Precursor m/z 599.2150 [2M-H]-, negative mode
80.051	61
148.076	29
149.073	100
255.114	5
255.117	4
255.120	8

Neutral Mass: 300.1110
Formula: C16H16N2O4
Precursor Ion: C32H31N4O8-
Fragments: 255.114 C15H15N2O2-, 149.073 C8H9N2O-, 148.076 C9H10NO-, 80.051 C5H6N-
Groups: carboxylic acid; amide; benzene ring
Smiles: C1CN(C(=O)c2c[nH]cc2C)C(C(=O)O)c2ccccc2O1
Instrument: Bruker timsTOF Pro 2
Collision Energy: 60 eV
Ccs: 232.9
